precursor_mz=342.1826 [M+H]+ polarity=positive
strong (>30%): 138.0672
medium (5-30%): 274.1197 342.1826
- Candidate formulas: C19H23N3O3 (+4.1 ppm), C14H29F2N3S2 (-5.2 ppm), C14H21F2N7O (-6.6 ppm); 41 CHNOPSFCl formulas within 10 ppm
- Which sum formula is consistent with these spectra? C19H23N3O3
- Sum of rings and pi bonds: 10
- Substructure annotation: amide; methoxy; benzene ring; pyrazole
- 2D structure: COc1ccc2c(c1)OCCN(C(=O)c1ccnn1C1CCCC1)C2
- Instrument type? Bruker timsTOF Pro 2
- CE: 20 eV
